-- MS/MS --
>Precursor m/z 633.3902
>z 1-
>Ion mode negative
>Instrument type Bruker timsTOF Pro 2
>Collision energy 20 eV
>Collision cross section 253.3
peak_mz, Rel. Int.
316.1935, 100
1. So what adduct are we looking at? [2M-H]-
2. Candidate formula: C19H27NO3
3. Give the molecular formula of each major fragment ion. 316.1935 C19H26NO3-
